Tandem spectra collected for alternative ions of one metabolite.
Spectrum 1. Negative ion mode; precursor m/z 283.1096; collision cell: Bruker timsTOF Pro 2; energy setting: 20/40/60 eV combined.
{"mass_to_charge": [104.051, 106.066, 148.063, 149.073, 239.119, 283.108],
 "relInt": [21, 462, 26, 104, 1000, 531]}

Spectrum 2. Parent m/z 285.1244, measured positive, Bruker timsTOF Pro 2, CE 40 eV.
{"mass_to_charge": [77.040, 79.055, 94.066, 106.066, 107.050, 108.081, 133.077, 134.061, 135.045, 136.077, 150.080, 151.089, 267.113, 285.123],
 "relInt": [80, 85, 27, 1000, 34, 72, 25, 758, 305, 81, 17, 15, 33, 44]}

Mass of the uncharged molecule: 284.1169 from 283.1096 as [M-H]-; 284.1171 from 285.1244 as [M+H]+.
Composition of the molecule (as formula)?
C16H16N2O3
Annotate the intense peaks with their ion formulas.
from the [M-H]- precursor, 239.119 C15H15N2O-; 149.073 C8H9N2O-; 106.066 C7H8N-
Structure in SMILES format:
N(Cc1cccc(C(=O)O)c1)C(=O)c1ccc(C)nc1C
